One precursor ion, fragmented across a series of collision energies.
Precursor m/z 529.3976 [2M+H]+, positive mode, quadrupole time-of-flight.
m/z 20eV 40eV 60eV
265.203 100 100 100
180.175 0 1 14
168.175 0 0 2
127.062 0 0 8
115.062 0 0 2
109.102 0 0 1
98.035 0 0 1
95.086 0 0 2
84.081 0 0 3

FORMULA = C14H24N4O
SMILES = O=c1nc(CN2CCCC2CCC2CCCC2)[nH][nH]1
NAME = 5-{[2-(2-cyclopentylethyl)pyrrolidin-1-yl]methyl}-2,3-dihydro-1H-1,2,4-triazol-3-one
